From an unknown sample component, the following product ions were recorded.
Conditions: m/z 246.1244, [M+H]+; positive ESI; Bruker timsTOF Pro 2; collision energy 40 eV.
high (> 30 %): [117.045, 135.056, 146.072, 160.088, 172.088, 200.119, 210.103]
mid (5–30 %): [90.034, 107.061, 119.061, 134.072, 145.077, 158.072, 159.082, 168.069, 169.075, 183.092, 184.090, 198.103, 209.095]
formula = C13H15N3O2
smiles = Cc1ccc(C#N)c(N2CCCC(C(=O)O)C2)n1
